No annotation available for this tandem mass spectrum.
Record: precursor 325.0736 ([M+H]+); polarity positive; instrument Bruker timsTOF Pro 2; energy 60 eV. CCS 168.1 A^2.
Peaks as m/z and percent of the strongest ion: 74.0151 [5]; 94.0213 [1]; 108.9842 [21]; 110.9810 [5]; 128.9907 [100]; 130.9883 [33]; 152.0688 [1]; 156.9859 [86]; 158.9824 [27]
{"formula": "C13H13ClF4N2O", "smiles": "FC(F)(F)C1CCC(N)CN1C(=O)c1ccc(Cl)cc1F"}
